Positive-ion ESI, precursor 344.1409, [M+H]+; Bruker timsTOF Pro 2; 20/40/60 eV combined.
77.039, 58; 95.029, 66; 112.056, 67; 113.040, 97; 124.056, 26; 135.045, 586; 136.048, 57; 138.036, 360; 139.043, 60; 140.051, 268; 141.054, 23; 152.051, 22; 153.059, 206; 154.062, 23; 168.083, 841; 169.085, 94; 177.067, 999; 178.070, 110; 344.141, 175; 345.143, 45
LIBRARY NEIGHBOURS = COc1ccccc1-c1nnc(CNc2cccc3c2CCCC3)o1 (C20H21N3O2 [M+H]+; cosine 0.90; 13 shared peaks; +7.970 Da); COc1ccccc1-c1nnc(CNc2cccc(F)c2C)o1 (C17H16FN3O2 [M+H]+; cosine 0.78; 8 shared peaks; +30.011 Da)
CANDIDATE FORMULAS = C18H18FN3O3 (+1.2 ppm), C9H23FN7O2PS (-5.6 ppm), C16H15F2N7 (-6.1 ppm); 57 CHNOPSFCl formulas within 10 ppm
FORMULA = C18H18FN3O3
NAME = 2-ethoxy-4-fluoro-N-{[5-(2-methoxyphenyl)-1,3,4-oxadiazol-2-yl]methyl}aniline
SMILES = CCOc1cc(F)ccc1NCc1nnc(-c2ccccc2OC)o1
